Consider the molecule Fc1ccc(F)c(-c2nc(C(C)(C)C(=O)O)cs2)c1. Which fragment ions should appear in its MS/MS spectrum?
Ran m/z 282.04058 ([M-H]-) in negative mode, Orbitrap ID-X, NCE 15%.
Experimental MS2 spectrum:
m (5-30%): 70.98305	99.02671	191.99136	282.04004 [C13H10F2NO2S-]. s (above 30% of base peak): 192.02799	211.99802	238.04985 [C12H10F2NS-].
